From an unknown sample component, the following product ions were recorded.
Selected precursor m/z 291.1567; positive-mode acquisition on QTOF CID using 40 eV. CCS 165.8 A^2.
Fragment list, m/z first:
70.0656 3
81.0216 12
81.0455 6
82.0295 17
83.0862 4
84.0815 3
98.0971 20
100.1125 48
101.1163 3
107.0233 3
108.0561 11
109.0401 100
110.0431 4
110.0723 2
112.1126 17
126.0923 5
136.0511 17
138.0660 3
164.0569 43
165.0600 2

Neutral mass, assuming [M+H]+: 291.1567 - 1.0073 = 290.1494 Da.
Candidate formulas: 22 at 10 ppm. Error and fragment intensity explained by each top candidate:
C13H18N6O2 +1.0 ppm, 97%
C10H19FN6O3 -2.9 ppm, 79%
C8H19ClN10 +4.0 ppm, 89%
C11H23N4O3P -4.7 ppm, 92%
C11H17F3N6 +9.5 ppm, 87%
Preferred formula C13H18N6O2 -- +1.0 ppm, RDBE 8, strongest fragment support.
Fragment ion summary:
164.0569 C6H6N5O+, loss of C7H13NO
112.1126 C7H14N+, loss of C6H5N5O2
100.1125 C6H14N+, loss of C7H5N5O2
98.0971 C6H12N+, loss of C7H7N5O2
82.0295 C4H4NO+, loss of C9H15N5O
Parts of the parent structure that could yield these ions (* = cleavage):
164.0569 *Cn1nnc2c(cnn2C)c1=O
100.1125 *N1CCCC(C)C1
98.0971 *N1CCCC(C)C1
Candidate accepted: c1(=O)c2cnn(C)c2nnn1CC(=O)N1CCCC(C)C1, C13H18N6O2.
